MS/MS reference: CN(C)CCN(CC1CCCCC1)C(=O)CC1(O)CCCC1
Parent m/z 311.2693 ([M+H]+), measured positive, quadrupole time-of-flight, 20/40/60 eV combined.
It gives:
strong (>30%): 86.060 182.154 [C11H20NO+] 266.212 [C16H28NO2+] 311.270 [C18H35N2O2+]
medium (5-30%): 85.065 [C5H9O+] 97.101 [C7H13+] 100.076 [C5H10NO+] 152.107 [C9H14NO+] 248.201 [C16H26NO+] 293.258 [C18H33N2O+]
weak (<5%): 67.054 [C5H7+] 140.143 [C9H18N+]
CCS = 181.8
